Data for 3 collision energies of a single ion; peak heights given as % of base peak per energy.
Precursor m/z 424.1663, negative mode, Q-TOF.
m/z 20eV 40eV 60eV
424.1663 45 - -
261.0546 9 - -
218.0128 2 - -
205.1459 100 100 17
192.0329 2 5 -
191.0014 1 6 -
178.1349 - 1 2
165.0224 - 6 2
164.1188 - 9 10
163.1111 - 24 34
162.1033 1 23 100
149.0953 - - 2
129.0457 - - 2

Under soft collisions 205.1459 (C11H17N4-) leads; under hard collisions 162.1033 (C9H12N3-) leads.
Selected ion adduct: [M-H]-
Formula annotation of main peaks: 205.1459 C11H17N4-, 164.1188 C9H14N3-, 162.1033 C9H12N3-
Which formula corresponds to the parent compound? C21H24ClN7O
What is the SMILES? CC1c2nnc(C3CCCC3)n2CCN1C(=O)Nc1cnn(-c2ccccc2Cl)c1
